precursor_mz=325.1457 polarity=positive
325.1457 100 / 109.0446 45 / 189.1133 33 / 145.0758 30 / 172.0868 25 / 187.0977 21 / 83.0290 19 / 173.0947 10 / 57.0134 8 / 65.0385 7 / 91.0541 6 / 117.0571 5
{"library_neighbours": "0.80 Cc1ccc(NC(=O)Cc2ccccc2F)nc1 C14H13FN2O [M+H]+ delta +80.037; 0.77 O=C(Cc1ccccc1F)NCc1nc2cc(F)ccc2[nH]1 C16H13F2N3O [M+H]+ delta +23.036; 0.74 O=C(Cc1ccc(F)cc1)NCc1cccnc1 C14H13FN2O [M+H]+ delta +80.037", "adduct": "[M+H]+", "formula": "C18H17FN4O", "fragments": "189.1133 C10H13N4+, 187.0977 C10H11N4+, 173.0947 C10H11N3+, 172.0868 C10H10N3+, 109.0446 C7H6F+", "diagnostic_ions": "109.0446 = fluorobenzyl; 91.0541 = benzyl/tropylium", "groups": "amide, benzene ring, pyridine, pyrazole, aryl fluoride", "smiles": "Cn1nccc1-c1cncc(CNC(=O)Cc2ccc(F)cc2)c1", "instrument": "Orbitrap ID-X, MSn scans merged into one pseudo-MS2", "collision_energy": "merged NCE 20/40/45/60"}
